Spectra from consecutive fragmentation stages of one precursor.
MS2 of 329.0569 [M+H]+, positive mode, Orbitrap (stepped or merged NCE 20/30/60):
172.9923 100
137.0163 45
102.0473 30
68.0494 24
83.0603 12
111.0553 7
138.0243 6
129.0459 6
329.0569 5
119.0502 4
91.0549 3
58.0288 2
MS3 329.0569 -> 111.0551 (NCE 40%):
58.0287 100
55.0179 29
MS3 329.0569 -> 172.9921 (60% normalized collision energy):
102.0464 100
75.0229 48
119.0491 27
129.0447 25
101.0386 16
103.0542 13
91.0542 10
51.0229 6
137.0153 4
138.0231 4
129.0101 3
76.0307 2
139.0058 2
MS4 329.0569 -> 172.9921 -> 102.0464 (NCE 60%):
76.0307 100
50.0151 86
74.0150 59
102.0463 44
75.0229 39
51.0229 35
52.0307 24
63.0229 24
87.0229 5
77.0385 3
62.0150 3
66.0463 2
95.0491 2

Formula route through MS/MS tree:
C13H15Cl2N4O2+ -(C5H8N4O2)-> C8H7Cl2+ -(Cl2H)-> C8H6+
Question: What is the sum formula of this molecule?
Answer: C13H14Cl2N4O2
Question: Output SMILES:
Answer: CC(NC(=O)Cn1cc(CO)nn1)c1ccc(Cl)cc1Cl
